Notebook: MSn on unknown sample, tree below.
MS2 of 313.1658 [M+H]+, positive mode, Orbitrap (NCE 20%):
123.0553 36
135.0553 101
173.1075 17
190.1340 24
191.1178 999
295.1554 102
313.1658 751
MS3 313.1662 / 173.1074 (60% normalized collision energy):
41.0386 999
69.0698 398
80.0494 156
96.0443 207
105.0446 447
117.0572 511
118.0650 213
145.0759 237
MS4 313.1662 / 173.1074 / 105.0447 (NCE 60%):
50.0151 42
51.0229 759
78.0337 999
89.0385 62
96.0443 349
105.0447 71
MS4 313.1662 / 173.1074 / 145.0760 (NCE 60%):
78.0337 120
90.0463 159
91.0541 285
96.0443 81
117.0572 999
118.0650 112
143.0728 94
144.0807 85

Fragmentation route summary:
C17H21N4O2+, minus C6H8N2O2 gives C11H13N2+, minus C5H8 gives C6H5N2+
C17H21N4O2+, minus C6H8N2O2 gives C11H13N2+, minus C2H4 gives C9H9N2+
Q: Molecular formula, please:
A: C17H20N4O2
Q: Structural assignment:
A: O=C(NCCCCCNC(=O)c1ccccn1)c1ccccn1
Q: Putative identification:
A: N,N'-pentane-1,5-diyldipyridine-2-carboxamide
